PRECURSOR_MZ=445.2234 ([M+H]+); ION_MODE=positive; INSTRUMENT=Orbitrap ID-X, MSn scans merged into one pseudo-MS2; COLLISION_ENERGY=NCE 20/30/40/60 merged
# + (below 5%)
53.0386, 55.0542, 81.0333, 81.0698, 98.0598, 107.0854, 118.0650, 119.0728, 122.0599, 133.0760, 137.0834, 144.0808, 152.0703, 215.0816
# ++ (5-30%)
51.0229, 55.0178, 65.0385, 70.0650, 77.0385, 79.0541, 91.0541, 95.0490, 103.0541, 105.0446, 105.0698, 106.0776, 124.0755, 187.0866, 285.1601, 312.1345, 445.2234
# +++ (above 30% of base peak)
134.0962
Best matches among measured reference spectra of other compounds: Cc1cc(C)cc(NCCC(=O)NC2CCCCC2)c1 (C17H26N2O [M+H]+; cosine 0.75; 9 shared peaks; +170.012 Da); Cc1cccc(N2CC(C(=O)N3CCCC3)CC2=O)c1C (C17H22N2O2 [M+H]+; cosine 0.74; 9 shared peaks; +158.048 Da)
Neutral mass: 444.2161
Which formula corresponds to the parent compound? C26H28N4O3
Can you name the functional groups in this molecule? amide; lactam; benzene ring; pyrrolidine
Structure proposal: n1c(-c2ccc(C)cc2)noc1C1CCCN1C(=O)C1CC(=O)N(c2ccc(C)c(C)c2)C1
Compound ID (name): 1-(3,4-DIMETHYLPHENYL)-4-{2-[3-(4-METHYLPHENYL)-1,2,4-OXADIAZOL-5-YL]PYRROLIDINE-1-CARBONYL}PYRROLIDIN-2-ONE
